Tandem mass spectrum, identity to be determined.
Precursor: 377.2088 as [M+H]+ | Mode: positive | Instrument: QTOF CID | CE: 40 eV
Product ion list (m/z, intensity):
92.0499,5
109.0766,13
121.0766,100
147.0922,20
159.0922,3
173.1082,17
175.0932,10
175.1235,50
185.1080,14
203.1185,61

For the [M+H]+ case the neutral comes to 377.2088 - 1.0073 = 376.2015 Da.
formula_candidates=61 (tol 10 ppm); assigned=C21H24N6O; error=+1.0 ppm; rdbe=13
Given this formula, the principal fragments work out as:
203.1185 C12H15N2O+, loss of C9H10N4
185.1080 C12H13N2+, loss of C9H12N4O
175.1235 C11H15N2+, loss of C10H10N4O
173.1082 C11H13N2+, loss of C10H12N4O
147.0922 C9H11N2+, loss of C12H14N4O
121.0766 C7H9N2+, loss of C14H16N4O
109.0766 C6H9N2+, loss of C15H16N4O
Matched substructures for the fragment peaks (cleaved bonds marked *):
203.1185 *C(=O)C1CCN(c2ccc(C)cn2)CC1
175.1235 *C1CCN(c2ccc(C)cn2)CC1
173.1082 *C1CCN(c2ccc(C)cn2)CC1
109.0766 *N(*)c1ccc(C)cn1
With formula C21H24N6O, the structure that explains the spectrum is Cc1ccc(N2CCC(C(=O)Nc3ccc(-c4ncn(C)n4)cc3)CC2)nc1.
